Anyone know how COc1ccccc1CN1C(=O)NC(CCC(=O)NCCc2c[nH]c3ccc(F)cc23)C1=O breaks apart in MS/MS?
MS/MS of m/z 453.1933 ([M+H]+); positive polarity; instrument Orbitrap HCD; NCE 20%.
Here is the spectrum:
121.0647 100
162.0714 15
179.0980 6
191.0980 4
275.1027 16
282.1292 4
345.1359 4
453.1936 10
